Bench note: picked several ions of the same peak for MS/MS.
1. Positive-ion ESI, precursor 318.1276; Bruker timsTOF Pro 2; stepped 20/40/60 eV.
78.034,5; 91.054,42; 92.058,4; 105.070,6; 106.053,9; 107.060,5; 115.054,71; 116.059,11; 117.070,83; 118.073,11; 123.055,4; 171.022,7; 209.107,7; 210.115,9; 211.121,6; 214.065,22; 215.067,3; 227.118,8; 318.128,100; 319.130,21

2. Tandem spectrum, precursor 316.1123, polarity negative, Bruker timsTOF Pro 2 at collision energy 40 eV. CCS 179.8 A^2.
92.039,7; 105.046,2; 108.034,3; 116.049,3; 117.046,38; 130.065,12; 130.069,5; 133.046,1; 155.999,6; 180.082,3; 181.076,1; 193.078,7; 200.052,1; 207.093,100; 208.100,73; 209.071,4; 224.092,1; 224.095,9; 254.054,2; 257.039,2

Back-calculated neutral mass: 317.1203 from 318.1276 as [M+H]+, 317.1196 from 316.1123 as [M-H]-.
Question: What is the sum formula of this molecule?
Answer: C16H19N3O2S
Question: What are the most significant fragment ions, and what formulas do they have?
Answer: from the [M+H]+ precursor, 214.065 C8H12N3O2S+; 210.115 C14H14N2+; 117.070 C9H9+; 115.054 C9H7+; 91.054 C7H7+
Question: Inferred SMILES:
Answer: CN(C)S(=O)(=O)c1ccc(NCC2Cc3ccccc32)nc1
